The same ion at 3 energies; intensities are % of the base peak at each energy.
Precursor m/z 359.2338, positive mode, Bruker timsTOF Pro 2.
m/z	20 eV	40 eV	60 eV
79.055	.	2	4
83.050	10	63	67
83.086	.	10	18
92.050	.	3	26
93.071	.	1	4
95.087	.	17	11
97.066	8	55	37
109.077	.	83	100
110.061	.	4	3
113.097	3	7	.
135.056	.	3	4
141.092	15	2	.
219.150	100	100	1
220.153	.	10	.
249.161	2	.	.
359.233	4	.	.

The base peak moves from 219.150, C13H19N2O+, at the lowest energy to 109.077, C6H9N2+, at the highest.
Adduct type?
[M+H]+
Peak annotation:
219.150 C13H19N2O+, 141.092 C8H13O2+, 109.077 C6H9N2+, 97.066 C6H9O+, 95.087 C7H11+, 92.050 C6H6N+, 83.086 C6H11+, 83.050 C5H7O+
Formula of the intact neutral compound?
C21H30N2O3
Canonical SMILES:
CC(C(=O)Nc1cccc(NC(=O)C2CCCCC2)c1)C1CCOCC1
Which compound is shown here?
N-{3-[2-(oxan-4-yl)propanamido]phenyl}cyclohexanecarboxamide
